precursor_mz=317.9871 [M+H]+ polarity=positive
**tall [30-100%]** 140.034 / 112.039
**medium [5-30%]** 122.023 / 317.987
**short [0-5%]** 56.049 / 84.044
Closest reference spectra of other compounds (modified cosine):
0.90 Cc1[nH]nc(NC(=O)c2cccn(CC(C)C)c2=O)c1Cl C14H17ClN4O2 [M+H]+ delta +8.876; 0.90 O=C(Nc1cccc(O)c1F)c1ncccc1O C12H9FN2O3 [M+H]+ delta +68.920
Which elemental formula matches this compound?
C13H8BrN3O2
Functional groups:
benzene ring; pyridine; aryl bromide
Candidate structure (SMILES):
O=c1[nH]cccc1-c1nc(-c2ccccc2Br)no1
Any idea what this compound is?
3-[3-(2-BROMOPHENYL)-1,2,4-OXADIAZOL-5-YL]-1,2-DIHYDROPYRIDIN-2-ONE
Instrument:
Orbitrap ID-X
CE:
merged NCE 15/20/60
